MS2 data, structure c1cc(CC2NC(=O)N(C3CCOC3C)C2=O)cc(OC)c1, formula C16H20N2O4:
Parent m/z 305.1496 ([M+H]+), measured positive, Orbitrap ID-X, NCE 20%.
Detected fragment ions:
57.0333(0.03), 67.0540(0.03), 72.0805(0.03), 84.0805(0.21), 85.0645(0.27), 110.0598(0.10), 150.0912(0.45), 176.0705(0.23), 178.0863(0.03), 221.0921(0.40), 247.1443(0.02), 259.1441(0.17), 275.1393(0.19), 287.1392(1.00), 305.1489(0.57)
